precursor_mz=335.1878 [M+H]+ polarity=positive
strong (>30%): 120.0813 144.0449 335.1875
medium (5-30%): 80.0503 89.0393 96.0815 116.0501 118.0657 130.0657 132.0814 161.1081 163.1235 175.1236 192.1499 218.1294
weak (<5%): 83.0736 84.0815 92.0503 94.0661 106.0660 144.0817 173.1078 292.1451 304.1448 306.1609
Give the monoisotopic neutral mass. 334.1794. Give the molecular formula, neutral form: C20H22N4O. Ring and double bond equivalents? 12. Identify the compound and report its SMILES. CN1CCC(CNC(=O)c2cc3ccccc3[nH]2)C1c1cccnc1. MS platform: Bruker timsTOF Pro 2. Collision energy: stepped 20/40/60 eV. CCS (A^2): 188.0.
